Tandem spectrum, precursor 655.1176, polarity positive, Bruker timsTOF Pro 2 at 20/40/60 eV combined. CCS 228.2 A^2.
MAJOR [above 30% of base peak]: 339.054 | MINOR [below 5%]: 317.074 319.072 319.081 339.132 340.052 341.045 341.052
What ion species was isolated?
[2M+Na]+
Deduce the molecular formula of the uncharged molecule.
C13H17ClN2O3S
Give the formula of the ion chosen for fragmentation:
C26H34Cl2N4NaO6S2+
Number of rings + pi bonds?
6
